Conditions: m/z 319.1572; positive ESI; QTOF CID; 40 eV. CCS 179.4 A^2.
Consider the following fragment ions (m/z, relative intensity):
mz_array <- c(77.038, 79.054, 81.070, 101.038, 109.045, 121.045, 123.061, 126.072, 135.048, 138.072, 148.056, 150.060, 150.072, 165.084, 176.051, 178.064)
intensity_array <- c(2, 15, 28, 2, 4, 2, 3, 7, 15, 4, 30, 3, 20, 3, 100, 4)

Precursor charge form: [M+H]+
m/z 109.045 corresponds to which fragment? C7H6F+
What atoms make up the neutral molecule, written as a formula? C16H19FN4O2
Can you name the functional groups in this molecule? amide, benzene ring, aryl fluoride
What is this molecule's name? 1-(3-fluoro-5-methylphenyl)-N-(oxepan-4-yl)-1H-1,2,3-triazole-4-carboxamide
Output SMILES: Cc1cc(F)cc(-n2cc(C(=O)NC3CCCOCC3)nn2)c1
